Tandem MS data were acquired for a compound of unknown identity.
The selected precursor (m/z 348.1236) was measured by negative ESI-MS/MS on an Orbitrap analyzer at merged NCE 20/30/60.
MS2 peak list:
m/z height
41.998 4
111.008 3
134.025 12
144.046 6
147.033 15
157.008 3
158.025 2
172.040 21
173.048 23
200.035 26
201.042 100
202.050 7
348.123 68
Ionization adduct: [M-H]-
Composition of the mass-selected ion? C21H18NO4-
Write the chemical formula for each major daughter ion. 202.050 C11H8NO3-; 201.042 C11H7NO3-; 200.035 C11H6NO3-; 173.048 C10H7NO2-; 172.040 C10H6NO2-; 144.046 C9H6NO-; 134.025 C7H4NO2-; 41.998 CNO-
Diagnostic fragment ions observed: 41.998 = cyanate
Based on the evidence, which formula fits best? C21H19NO4
Equivalents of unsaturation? 13
Contained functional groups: amide, ketone, benzene ring, furan
Molecular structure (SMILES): Cc1ccc(C(=O)C(C)Oc2cccc(NC(=O)c3ccco3)c2)cc1
